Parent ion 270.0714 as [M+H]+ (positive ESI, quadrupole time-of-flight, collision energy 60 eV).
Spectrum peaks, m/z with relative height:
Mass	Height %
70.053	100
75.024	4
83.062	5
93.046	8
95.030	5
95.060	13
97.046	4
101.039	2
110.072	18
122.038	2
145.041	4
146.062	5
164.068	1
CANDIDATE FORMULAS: C11H12FN3O2S (+2.6 ppm), C8H11ClF3N5 (-5.1 ppm), C11H15N3OS2 (-5.7 ppm), C6H13ClFN7S (+5.8 ppm); 28 CHNOPSFCl formulas within 10 ppm
FORMULA: C11H12FN3O2S
GROUPS: sulfonamide, benzene ring, pyrazole, aryl fluoride
SMILES: Cc1n[nH]c(C)c1NS(=O)(=O)c1cccc(F)c1
